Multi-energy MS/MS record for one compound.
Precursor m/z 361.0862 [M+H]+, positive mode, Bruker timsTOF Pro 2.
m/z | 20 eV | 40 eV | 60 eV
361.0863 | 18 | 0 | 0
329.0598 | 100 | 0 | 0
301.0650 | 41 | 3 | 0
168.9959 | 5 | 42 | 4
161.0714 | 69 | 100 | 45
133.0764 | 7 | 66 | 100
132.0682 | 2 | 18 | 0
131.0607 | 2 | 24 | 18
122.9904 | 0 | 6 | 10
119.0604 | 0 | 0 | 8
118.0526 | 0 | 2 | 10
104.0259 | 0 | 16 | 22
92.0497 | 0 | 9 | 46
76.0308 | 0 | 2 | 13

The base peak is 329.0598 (C16H13N2O4S+) when the collision energy is low and 133.0764 (C8H9N2+) when it is high.
Fragments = 329.0598 C16H13N2O4S+, 301.0650 C15H13N2O3S+, 168.9959 C7H5O3S+, 161.0714 C9H9N2O+, 133.0764 C8H9N2+, 132.0682 C8H8N2+, 131.0607 C8H7N2+, 118.0526 C7H6N2+
Formula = C17H16N2O5S
Smiles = COC(=O)c1cccc(S(=O)(=O)N2CC(=O)N(C)c3ccccc32)c1
